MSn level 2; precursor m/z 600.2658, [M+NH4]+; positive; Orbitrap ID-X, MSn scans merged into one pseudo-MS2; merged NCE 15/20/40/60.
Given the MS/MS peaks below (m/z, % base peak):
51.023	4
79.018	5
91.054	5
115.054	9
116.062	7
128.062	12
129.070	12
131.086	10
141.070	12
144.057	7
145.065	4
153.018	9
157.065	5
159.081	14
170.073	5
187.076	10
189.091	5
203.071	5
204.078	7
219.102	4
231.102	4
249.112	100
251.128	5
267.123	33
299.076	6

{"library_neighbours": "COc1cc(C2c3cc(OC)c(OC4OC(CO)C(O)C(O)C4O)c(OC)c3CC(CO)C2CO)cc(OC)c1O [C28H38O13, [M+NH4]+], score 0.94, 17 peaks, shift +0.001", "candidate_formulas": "C40H35ClO2 (-1.0 ppm), C28H38O13 (+1.3 ppm), C23H38ClF3N8S2 (+3.1 ppm), C23H46ClF2N2O4PS2 (+4.6 ppm); 292 CHNOPSFCl formulas within 5 ppm", "formula": "C28H38O13", "fragments": "267.123 C14H19O5+, 249.112 C14H17O4+, 187.076 C12H11O2+, 159.081 C11H11O+, 115.054 C9H7+", "np_class": "Shikimates and Phenylpropanoids / Lignans / Arylnaphthalene and aryltetralin lignans", "groups": "phenol; alcohol; methoxy; glycoside; benzene ring", "name": "(-)-Lyoniresinol 9'-O-glucoside", "smiles": "COc1cc(C2c3c(cc(OC)c(O)c3OC)CC(CO)C2COC2OC(CO)C(O)C(O)C2O)cc(OC)c1O", "reported_from": "Acanthus ilicifolius, Cordiera sessilis, Chaenomeles sinensis, among others"}
